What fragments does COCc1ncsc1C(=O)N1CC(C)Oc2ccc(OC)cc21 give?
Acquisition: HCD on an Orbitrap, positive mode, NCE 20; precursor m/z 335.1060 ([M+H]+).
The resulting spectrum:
+++ (over 30%):
156.011; 303.080
++ (5 to 30%):
271.054; 275.085
+ (up to 5%):
126.001; 246.022
